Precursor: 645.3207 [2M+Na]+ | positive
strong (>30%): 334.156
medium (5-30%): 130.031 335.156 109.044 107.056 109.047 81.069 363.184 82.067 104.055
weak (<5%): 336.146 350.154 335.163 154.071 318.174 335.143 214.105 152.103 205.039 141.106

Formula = C15H25N3O2S
Fragments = 334.156 C15H25N3NaO2S+, 81.069 C6H9+
Smiles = CCc1cnc(CCNC(=O)N2CCC(C)C(OC)C2)s1
Name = N-[2-(5-ethyl-1,3-thiazol-2-yl)ethyl]-3-methoxy-4-methylpiperidine-1-carboxamide
Instrument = Bruker timsTOF Pro 2
Collision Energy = 60 eV
Ccs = 252.0
